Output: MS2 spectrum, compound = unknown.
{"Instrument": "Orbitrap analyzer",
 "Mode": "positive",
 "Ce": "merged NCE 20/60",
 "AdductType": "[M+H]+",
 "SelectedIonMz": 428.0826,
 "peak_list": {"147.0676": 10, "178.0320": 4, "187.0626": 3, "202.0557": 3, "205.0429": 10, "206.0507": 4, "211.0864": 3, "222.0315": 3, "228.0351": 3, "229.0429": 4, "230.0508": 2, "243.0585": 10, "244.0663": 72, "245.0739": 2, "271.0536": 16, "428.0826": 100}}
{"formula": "C21H18ClN3O3S", "smiles": "COc1ccc(-c2cn3c(CC(=O)Nc4ccc(OC)c(Cl)c4)csc3n2)cc1"}
